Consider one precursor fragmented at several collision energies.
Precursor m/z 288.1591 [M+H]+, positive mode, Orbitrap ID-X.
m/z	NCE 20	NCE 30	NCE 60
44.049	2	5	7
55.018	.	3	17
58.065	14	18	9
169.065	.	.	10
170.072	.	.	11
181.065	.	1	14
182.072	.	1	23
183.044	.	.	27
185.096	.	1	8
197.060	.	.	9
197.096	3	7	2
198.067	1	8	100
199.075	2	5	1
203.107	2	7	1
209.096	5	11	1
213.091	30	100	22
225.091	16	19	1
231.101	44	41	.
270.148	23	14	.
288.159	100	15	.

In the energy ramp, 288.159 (C17H22NO3+) starts as the base peak and 198.067 (C13H10O2+) ends as it.
Q: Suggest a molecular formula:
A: C17H21NO3
Q: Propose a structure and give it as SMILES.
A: COc1ccc2c3c1OC1CC(O)C=CC31CCN(C)C2
Q: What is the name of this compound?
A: galanthamine
